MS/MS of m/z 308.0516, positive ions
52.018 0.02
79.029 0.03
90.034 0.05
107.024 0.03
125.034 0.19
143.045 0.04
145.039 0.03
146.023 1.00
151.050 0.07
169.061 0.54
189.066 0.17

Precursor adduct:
[M+H]+
Determine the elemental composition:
C13H13N3O2S2
Which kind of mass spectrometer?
Orbitrap ID-X
Collision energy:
60% (normalized)
